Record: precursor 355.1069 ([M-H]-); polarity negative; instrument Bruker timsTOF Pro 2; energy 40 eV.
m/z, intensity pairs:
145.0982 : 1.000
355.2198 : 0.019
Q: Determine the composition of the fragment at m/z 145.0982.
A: C6H13N2O2-
Q: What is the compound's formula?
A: C16H21ClN2O5
Q: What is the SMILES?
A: CN(C)CCN(CC(=O)O)C(=O)Cc1cc(Cl)c2c(c1)OCCO2
